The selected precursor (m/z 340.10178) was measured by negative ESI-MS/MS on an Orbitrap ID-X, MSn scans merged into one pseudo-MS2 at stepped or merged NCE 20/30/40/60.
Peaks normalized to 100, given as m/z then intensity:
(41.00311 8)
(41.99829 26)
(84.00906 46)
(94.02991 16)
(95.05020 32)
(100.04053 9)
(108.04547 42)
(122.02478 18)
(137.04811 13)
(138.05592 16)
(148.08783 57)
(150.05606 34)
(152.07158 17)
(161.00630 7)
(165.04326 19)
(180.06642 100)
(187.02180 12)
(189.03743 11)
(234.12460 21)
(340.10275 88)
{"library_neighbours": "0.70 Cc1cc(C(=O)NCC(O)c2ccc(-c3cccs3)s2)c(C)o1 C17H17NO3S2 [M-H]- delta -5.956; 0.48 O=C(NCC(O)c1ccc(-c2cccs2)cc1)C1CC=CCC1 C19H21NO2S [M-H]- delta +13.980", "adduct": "[M-H]-", "candidate_formulas": "C17H13F2N5O (+0.7 ppm), C19H19NO3S (+1.4 ppm), C11H20F5NO3S (+1.9 ppm), C10H19F4NO7 (-2.1 ppm); 32 CHNOPSFCl formulas within 5 ppm", "formula": "C19H19NO3S", "fragments": "180.06642 C9H10NO3-, 165.04326 C8H7NO3-, 150.05606 C8H8NO2-, 122.02478 C6H4NO2-, 108.04547 C6H6NO-, 95.05020 C6H7O-, 84.00906 C3H2NO2-, 41.99829 CNO-", "diagnostic_ions": "41.99829 = cyanate", "groups": "amide; alcohol; benzene ring; furan; thiophene", "smiles": "OC(CNC(=O)c1cc(C)oc1C)c1ccc(-c2ccsc2)cc1"}
